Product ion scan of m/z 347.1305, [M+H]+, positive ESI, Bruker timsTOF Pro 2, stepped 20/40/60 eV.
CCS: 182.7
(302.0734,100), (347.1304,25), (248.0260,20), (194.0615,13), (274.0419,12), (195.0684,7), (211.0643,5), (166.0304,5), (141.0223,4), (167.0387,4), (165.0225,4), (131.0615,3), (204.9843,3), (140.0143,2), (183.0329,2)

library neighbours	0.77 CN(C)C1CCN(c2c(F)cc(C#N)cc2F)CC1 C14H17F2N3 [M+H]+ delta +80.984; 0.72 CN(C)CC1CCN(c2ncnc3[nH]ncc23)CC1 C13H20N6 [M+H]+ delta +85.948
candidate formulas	C14H23ClN4O2S (+0.6 ppm), C12H27O7PS (+4.9 ppm), C10H19ClN10S (+8.3 ppm); 84 CHNOPSFCl formulas within 10 ppm
formula	C14H23ClN4O2S
smiles	C(C)Nc1ncc(S(=O)(=O)N2CCCC(N(C)C)C2)cc1Cl
